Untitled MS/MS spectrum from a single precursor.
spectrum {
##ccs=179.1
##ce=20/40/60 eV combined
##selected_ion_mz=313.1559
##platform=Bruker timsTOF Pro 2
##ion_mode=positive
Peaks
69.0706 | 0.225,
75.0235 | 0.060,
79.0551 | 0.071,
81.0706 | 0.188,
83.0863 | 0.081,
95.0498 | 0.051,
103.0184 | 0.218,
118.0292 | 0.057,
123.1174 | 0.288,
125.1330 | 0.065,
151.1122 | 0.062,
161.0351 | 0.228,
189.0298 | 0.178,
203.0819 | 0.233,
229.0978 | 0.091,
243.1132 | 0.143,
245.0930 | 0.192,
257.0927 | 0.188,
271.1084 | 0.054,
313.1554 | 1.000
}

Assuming [M+H]+, what neutral mass results? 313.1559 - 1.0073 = 312.1486 Da.
Neutral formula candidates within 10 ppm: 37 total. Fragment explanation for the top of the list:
C18H20N2O3 +3.9 ppm, 86%
C13H21ClN6O +6.7 ppm, 64%
C12H21N6O2P +7.2 ppm, 75%
C11H17FN8O2 +8.9 ppm, 63%
Top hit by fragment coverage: C18H20N2O3 [+3.9 ppm, RDBE 10]
Annotated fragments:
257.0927 C14H13N2O3+, loss of C4H8
245.0930 C13H13N2O3+, loss of isoprene (C5H8)
203.0819 C11H11N2O2+, loss of C7H10O
189.0298 C9H5N2O3+, loss of C9H16
161.0351 C8H5N2O2+, loss of C10H16O
123.1174 C9H15+, loss of C9H6N2O3
103.0184 C7H3O+, loss of C11H18N2O2
81.0706 C6H9+, loss of C12H12N2O3
69.0706 C5H9+, loss of C13H12N2O3; prenyl cation
Output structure CC(C)=CC1C(C(=O)Nc2ccc3c(c2)C(=O)NC3=O)C1(C)C, formula C18H20N2O3.
